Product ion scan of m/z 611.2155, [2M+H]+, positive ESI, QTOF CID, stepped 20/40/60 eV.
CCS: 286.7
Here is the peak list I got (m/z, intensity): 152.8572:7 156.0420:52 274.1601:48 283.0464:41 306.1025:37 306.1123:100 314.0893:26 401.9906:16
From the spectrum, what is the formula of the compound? C14H16ClN5O. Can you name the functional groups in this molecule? amide, secondary amine, benzene ring, pyrrolidine, aryl chloride. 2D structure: Cc1cccc(C(=O)NC2CNCC2n2ccnn2)c1Cl. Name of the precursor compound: 2-chloro-3-methyl-N-[(3R,4S)-4-(1H-1,2,3-triazol-1-yl)pyrrolidin-3-yl]benzamide.
